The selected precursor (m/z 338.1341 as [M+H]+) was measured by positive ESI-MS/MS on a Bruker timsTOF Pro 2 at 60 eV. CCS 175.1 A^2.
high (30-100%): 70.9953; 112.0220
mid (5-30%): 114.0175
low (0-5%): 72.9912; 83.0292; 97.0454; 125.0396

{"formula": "C16H20FN3O2S", "smiles": "Cc1nc(CN(C)C(=O)NC(C)COc2ccccc2F)cs1", "name": "1-[1-(2-fluorophenoxy)propan-2-yl]-3-methyl-3-[(2-methyl-1,3-thiazol-4-yl)methyl]urea"}
